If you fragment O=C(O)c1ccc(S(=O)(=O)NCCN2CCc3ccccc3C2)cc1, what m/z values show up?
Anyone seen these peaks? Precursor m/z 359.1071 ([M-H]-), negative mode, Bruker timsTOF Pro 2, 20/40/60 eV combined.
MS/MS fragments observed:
+++ [>30%]:
315.118; 359.107
++ [5-30%]:
92.051; 141.002; 146.098; 156.013
+ [<5%]:
63.963; 77.040; 130.066; 211.055
Ion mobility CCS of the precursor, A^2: 183.4
